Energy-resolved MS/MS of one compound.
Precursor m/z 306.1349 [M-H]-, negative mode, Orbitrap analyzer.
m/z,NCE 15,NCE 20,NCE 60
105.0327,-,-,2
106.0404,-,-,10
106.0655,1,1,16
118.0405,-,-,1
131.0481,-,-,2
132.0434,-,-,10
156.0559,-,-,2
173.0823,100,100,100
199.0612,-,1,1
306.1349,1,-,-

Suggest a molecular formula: C17H17N5O
Compound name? 3-{2-CYCLOPROPYL-[1,2,4]TRIAZOLO[1,5-A]PYRIDIN-8-YL}-1-(4-METHYLPHENYL)UREA
Molecular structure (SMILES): Cc1ccc(NC(=O)Nc2cccn3nc(C4CC4)nc23)cc1
